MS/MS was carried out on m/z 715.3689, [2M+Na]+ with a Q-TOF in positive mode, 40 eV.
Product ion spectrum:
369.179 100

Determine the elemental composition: C19H26N2O4
Can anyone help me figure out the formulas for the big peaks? 369.179 C19H26N2NaO4+
